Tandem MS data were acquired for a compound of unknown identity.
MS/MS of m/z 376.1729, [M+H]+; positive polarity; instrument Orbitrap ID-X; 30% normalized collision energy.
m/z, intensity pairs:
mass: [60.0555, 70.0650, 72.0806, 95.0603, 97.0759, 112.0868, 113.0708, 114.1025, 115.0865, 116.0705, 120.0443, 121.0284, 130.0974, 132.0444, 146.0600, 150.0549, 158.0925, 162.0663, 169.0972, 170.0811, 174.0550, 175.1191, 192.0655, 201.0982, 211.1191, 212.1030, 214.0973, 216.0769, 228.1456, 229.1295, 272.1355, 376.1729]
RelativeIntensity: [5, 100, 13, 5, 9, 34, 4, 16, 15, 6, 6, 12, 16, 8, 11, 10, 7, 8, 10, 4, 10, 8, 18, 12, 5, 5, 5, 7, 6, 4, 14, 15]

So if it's [M+H]+, the molecule itself is 376.1729 - 1.0073 = 375.1656 Da.
5 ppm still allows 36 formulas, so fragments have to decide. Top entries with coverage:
C16H21N7O4 +0.3 ppm, 100%
C13H22FN7O5 -2.7 ppm, 94%
C14H26N5O5P -4.1 ppm, 94%
Result: C16H21N7O4 explains the most MS/MS signal at +0.3 ppm, RDBE 10.
Peak-by-peak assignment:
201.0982 C7H13N4O3+, loss of C9H9N3O
150.0549 C8H8NO2+, loss of C8H14N6O2
130.0974 C5H12N3O+, loss of C11H10N4O3
115.0865 C5H11N2O+, loss of C11H11N5O3
114.1025 C5H12N3+, loss of C11H10N4O4
112.0868 C5H10N3+, loss of C11H12N4O4
97.0759 C5H9N2+, loss of C11H13N5O4
72.0806 C4H10N+, loss of C12H12N6O4
70.0650 C4H8N+, loss of C12H14N6O4
Compound: c12ccccc1c(=O)n(CCC(=O)NC(CCCN=C(N)N)C(=O)O)nn2; Formula: C16H21N7O4
Heads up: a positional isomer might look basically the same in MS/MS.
